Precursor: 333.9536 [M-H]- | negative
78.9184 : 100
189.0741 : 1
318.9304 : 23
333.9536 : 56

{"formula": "C14H10BrNO2S", "neutral_losses": "CH3 (a methyl radical) to 318.9304", "groups": "phenol; methoxy; benzene ring; thiazole; aryl bromide", "smiles": "COc1cc(-c2nc3ccccc3s2)cc(Br)c1O", "instrument": "Orbitrap ID-X, MSn scans merged into one pseudo-MS2", "collision_energy": "NCE 20/40/45/60 merged"}
